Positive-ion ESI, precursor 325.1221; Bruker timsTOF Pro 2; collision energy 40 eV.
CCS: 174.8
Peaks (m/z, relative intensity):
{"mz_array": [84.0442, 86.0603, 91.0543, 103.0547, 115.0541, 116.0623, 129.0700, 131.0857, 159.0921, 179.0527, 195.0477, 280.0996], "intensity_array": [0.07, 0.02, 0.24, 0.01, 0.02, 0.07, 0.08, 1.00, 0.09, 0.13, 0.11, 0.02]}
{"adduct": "[M+H]+", "formula": "C15H20N2O4S", "smiles": "NC(=O)C1COCCN1S(=O)(=O)c1ccc2c(c1)CCCC2", "name": "4-(5,6,7,8-tetrahydronaphthalene-2-sulfonyl)morpholine-3-carboxamide"}
